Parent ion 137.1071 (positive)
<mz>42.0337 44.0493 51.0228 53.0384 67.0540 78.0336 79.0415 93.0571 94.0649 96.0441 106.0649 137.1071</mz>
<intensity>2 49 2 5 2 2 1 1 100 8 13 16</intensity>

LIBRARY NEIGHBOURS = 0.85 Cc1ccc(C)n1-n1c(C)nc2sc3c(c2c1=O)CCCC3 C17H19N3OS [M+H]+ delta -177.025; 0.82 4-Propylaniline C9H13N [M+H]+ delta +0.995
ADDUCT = [M+H]+
FORMULA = C8H12N2
NP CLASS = Alkaloids; Nicotinic acid alkaloids; Pyridine alkaloids
SMILES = C(Cc1ccccn1)NC
NAME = betahistine
REPORTED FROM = Caenorhabditis elegans
INSTRUMENT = Orbitrap ID-X, MSn scans merged into one pseudo-MS2
COLLISION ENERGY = stepped or merged NCE 20/30/40/60
